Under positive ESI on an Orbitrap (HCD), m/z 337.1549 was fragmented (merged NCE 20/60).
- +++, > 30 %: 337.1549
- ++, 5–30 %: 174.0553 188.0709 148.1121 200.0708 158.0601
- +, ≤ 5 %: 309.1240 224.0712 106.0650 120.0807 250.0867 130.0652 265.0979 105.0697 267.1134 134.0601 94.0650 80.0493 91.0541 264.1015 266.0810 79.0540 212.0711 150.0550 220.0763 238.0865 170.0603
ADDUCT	[M+H]+
FORMULA	C20H20N2O3
GROUPS	lactam, tertiary amine, benzene ring, piperidine
SMILES	O=C1CC23C=CCN4CCC5c6cc7c(cc6N1C5(CC2)C43)OCO7
NAME	Schizozygine
